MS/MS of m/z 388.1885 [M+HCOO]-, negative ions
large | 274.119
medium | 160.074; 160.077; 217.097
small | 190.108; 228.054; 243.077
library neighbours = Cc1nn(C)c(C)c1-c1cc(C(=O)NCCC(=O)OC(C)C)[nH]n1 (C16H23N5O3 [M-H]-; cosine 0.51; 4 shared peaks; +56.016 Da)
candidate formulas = C19H25N3O3 (+2.1 ppm), C14H31FNO5P (-6.1 ppm), C24H25NO (-9.7 ppm); 40 CHNOPSFCl formulas within 10 ppm
formula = C19H25N3O3
smiles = C=C(C)CCN(CC(=O)NC)C(=O)c1ccc2c(c1)CCC(=O)N2C
instrument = Bruker timsTOF Pro 2
collision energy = stepped 20/40/60 eV
ccs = 197.1
